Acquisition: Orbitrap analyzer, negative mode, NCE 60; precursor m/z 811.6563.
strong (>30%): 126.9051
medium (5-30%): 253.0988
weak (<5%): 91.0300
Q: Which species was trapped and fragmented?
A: [M+Cl]-
Q: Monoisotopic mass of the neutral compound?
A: 776.6867
Q: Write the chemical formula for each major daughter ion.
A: 126.9051 I-
Q: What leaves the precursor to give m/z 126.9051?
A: C15H11ClI3NO4
Q: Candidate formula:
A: C15H11I4NO4
Q: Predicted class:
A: Amino acids, peptides, and analogues
Q: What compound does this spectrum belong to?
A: L-thyroxine
Q: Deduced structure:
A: NC(Cc1cc(I)c(Oc2cc(I)c(O)c(I)c2)c(I)c1)C(=O)O
Q: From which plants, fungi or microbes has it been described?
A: Homo sapiens
